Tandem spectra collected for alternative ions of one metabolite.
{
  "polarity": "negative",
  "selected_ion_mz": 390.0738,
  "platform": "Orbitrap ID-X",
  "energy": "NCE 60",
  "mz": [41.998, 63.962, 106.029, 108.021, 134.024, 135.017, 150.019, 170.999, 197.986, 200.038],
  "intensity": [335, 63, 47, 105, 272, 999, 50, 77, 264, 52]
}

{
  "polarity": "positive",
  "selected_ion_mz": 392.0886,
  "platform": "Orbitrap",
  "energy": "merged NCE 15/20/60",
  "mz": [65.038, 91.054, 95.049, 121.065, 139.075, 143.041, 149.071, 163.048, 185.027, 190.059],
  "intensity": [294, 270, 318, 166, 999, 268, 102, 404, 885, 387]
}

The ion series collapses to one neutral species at 391.0811 from 390.0738 as [M-H]-; 391.0813 from 392.0886 as [M+H]+.
Question: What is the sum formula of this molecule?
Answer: C15H16F3N3O4S
Question: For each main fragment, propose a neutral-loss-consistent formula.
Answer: from the [M-H]- precursor, 197.986 C7H4NO4S-, 170.999 C6H5NO3S-, 135.017 C4H2F3N2-, 63.962 O2S-, 41.998 CNO-
Question: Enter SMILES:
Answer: O=S(=O)(NC(=O)C(C)n1ccc(C(F)(F)F)n1)c1cccc(OCC)c1
